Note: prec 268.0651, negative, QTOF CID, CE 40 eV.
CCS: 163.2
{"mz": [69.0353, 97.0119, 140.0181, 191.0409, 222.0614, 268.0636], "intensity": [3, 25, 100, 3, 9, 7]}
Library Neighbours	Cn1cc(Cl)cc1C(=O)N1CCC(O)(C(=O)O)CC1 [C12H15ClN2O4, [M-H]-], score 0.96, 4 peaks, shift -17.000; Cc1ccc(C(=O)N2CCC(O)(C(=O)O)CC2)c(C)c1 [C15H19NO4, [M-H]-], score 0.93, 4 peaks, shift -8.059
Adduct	[M-H]-
Neutral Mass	269.0722
Candidate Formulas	C12H15NO4S (+0.7 ppm), C13H8FN5O (+4.0 ppm), C13H16FNS2 (+5.8 ppm), C11H18Cl2FNO (-9.6 ppm); 25 CHNOPSFCl formulas within 10 ppm
Formula	C12H15NO4S
Fragments	222.0614 C11H12NO2S-, 140.0181 C6H6NOS-, 97.0119 C5H5S-, 69.0353 C4H5O-
Neutral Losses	CH2O2 (formic acid (or H2O + CO)) to 222.0614
Name	4-hydroxy-1-(4-methylthiophene-3-carbonyl)piperidine-4-carboxylic acid
Smiles	N1(C(=O)c2cscc2C)CCC(O)(C(=O)O)CC1
